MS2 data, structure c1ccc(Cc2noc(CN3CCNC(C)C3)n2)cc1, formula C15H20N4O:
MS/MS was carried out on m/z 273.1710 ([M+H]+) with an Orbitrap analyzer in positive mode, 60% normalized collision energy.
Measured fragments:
m/z (Th) | Abundance [%] | ion
42.034 | 10 | C2H4N+
44.049 | 3 | C2H6N+
56.049 | 3 | C3H6N+
58.065 | 4 | C3H8N+
70.065 | 91 | C4H8N+
72.080 | 17 | C4H10N+
84.080 | 19 | C5H10N+
98.083 | 100 | C5H10N2+
113.107 | 77 | C6H13N2+
